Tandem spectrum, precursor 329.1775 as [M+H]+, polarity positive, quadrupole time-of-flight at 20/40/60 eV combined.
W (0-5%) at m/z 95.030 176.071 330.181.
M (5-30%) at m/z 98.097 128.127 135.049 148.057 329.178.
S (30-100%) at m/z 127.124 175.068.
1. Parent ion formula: C18H22FN4O+
2. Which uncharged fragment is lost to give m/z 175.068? C8H14N2O
3. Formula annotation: C18H21FN4O
4. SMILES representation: O=C(Cc1ccn(-c2ccc(F)cc2)n1)N1CCC2(CC1)CNC2
